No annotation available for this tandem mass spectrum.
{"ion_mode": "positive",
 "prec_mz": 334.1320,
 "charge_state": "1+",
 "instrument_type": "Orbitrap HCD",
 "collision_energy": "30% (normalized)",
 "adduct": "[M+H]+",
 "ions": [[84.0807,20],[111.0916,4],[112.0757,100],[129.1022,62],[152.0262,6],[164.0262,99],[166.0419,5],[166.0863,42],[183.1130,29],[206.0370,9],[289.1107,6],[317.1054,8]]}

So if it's [M+H]+, the molecule itself is 334.1320 - 1.0073 = 333.1247 Da.
Even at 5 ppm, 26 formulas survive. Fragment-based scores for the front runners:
C12H17F2N5O4 -0.4 ppm, 100%
C17H20ClN3O2 +1.0 ppm, 100%
C16H20N3O3P +1.5 ppm, 100%
C13H21FN3O4P -1.9 ppm, 98%
C15H16FN5O3 +3.0 ppm, 99%
Coverage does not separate C17H20ClN3O2 from C12H17F2N5O4; the formula is C17H20ClN3O2 (+1.0 ppm, RDBE 9).
Major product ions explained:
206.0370 C11H9ClNO+, loss of C6H12N2O
183.1130 C9H15N2O2+, loss of C8H6ClN
166.0863 C9H12NO2+, loss of C8H9ClN2
164.0262 C9H7ClN+, loss of C8H14N2O2
129.1022 C6H13N2O+, loss of C11H8ClNO
112.0757 C6H10NO+, loss of C11H11ClN2O
84.0807 C5H10N+, loss of C12H11ClN2O2; tetrahydropyridinium (piperidine type)
Here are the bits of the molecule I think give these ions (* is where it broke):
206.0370 *C(=O)CCn1ccc2cc(Cl)ccc21
183.1130 *CCC(=O)N1CCCC(C(N)=O)C1
166.0863 *CCC(=O)N1CCCC(C(*)=O)C1
164.0262 *Cn1ccc2cc(Cl)ccc21
Structure: C(=O)(CCn1ccc2cc(Cl)ccc21)N1CCCC(C(N)=O)C1 (C17H20ClN3O2).
Note: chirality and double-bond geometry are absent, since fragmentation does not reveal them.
